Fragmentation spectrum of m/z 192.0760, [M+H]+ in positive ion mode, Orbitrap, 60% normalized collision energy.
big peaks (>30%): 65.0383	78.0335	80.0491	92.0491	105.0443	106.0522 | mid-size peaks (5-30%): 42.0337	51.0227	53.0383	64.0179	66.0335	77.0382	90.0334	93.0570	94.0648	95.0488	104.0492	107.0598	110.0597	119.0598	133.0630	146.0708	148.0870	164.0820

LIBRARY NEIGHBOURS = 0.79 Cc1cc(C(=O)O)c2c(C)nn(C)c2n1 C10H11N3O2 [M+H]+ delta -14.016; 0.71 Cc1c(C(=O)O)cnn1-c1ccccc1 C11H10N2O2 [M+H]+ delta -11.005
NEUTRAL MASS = 191.0695
FORMULA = C9H9N3O2
FRAGMENTS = 164.0820 C8H10N3O+, 146.0708 C8H8N3+, 133.0630 C7H7N3+
SMILES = Cc1cc(C(=O)O)c2cnn(C)c2n1
